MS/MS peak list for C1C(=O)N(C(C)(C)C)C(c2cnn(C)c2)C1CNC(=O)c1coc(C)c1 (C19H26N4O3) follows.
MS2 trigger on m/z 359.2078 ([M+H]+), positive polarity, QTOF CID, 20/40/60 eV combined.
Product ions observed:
95.061:5 96.045:3 106.065:4
109.029:14 119.061:4 121.076:24
133.076:21 135.092:5 149.072:6
150.103:3 161.071:26 166.098:29
178.098:100 222.160:22 234.161:38
359.208:4
CCS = 188.6
